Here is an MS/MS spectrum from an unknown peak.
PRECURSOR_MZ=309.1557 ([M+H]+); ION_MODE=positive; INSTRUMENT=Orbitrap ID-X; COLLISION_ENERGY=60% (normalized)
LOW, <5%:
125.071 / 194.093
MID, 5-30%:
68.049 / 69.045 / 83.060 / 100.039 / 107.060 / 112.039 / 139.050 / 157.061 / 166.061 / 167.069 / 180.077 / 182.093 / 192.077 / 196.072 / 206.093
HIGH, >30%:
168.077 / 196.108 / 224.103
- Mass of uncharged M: 308.1485
- Precursor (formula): C14H21N4O4+
- Molecular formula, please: C14H20N4O4
- SMILES: N(C(=O)C1CN(c2nc(OC)cc(OC)n2)CCO1)C1CC1
- Substance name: N-cyclopropyl-4-(4,6-dimethoxypyrimidin-2-yl)morpholine-2-carboxamide
